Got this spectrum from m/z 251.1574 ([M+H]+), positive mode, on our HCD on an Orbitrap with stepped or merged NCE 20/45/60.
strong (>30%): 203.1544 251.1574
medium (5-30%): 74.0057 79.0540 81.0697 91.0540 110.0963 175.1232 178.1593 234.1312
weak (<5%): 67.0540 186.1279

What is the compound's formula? C14H22N2S
Annotation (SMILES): CSC1=NC2(CCCCC2)C2=C(CCCC2)N1
